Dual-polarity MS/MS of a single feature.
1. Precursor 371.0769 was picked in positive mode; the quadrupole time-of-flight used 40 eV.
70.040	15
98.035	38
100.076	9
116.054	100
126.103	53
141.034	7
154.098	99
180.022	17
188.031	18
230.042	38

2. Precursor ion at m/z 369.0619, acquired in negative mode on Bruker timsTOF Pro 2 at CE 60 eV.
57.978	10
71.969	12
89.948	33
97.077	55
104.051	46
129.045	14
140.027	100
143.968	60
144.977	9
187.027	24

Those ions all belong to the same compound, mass 370.0696 from 371.0769 as [M+H]+; 370.0692 from 369.0619 as [M-H]-.
Formula: C15H19ClN4OS2
Fragments: from the [M+H]+ precursor, 230.042 C8H12N3OS2+, 188.031 C6H10N3S2+, 180.022 C9H7ClNO+
Smiles: CC(C)CNc1nnc(SCC(=O)Nc2ccc(C)cc2Cl)s1
Name: N-(2-chloro-4-methylphenyl)-2-({5-[(2-methylpropyl)amino]-1,3,4-thiadiazol-2-yl}sulfanyl)acetamide
